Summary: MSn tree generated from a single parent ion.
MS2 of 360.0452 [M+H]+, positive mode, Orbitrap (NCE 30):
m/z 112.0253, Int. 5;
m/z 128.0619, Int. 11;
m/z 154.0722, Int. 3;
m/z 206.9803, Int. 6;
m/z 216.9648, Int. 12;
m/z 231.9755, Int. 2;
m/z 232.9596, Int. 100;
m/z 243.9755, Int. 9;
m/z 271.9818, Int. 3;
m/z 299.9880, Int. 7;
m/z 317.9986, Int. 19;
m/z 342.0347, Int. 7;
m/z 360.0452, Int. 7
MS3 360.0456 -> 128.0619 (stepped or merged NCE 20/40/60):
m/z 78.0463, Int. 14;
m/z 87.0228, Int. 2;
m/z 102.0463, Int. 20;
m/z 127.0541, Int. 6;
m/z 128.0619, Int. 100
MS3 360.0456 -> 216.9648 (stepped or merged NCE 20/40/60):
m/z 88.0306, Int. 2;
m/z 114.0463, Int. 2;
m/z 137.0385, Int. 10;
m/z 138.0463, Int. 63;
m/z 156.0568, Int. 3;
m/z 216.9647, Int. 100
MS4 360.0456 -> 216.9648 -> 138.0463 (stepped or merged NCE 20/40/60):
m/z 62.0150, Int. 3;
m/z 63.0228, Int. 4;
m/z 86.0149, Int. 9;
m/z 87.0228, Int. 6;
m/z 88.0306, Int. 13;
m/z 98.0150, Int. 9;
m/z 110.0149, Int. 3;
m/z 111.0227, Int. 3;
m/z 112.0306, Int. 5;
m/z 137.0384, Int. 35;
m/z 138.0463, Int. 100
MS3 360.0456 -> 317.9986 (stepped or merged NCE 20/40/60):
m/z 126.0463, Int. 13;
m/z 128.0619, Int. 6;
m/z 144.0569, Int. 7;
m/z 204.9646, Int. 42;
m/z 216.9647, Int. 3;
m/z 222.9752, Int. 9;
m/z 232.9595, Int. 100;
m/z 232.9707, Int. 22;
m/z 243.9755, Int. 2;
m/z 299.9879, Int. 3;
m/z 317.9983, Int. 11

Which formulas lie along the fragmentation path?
C15H15BrN5O+ -(C5H7BrN5O)-> C10H8+
C15H15BrN5O+ -(C4H9N5O)-> C11H6Br+ -(Br)-> C11H6+
C15H15BrN5O+ -(C3H6)-> C12H9BrN5O+
FORMULA: C15H14BrN5O
SMILES: CCCn1nnc(NC(=O)c2cccc3c(Br)cccc23)n1
